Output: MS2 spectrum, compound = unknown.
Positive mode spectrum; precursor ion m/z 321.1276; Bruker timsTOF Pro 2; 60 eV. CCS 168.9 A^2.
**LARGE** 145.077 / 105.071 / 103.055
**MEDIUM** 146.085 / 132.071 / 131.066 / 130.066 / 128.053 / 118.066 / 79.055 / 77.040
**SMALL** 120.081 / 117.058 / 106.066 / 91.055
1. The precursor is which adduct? [M+H]+
2. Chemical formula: C16H20N2O3S
3. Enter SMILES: Cc1ccccc1Cc1noc(C(C)(C)S(=O)(=O)C2CC2)n1
4. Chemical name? 5-[2-(cyclopropanesulfonyl)propan-2-yl]-3-[(2-methylphenyl)methyl]-1,2,4-oxadiazole
